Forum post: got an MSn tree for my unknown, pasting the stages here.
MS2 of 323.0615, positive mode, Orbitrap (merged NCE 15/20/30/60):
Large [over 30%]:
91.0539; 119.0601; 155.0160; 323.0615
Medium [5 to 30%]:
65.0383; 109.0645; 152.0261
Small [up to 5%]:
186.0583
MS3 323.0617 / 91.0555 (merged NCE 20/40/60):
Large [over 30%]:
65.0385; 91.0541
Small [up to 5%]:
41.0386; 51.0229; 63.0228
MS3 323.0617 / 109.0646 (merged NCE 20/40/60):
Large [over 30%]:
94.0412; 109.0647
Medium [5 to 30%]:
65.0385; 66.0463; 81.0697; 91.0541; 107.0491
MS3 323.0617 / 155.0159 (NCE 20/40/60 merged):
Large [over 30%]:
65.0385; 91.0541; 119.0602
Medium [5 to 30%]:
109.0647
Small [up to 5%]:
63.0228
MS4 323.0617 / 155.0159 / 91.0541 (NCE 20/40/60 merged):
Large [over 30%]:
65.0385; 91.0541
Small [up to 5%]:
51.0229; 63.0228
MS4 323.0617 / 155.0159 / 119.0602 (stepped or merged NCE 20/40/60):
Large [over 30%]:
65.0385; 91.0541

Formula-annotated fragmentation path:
C15H16ClN2O2S+, minus C8H9ClN2 gives C7H7O2S+, minus O2S gives C7H7+
{"adduct": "[M+H]+", "formula": "C15H15ClN2O2S", "smiles": "CN=C(NS(=O)(=O)c1ccc(C)cc1)c1ccc(Cl)cc1"}
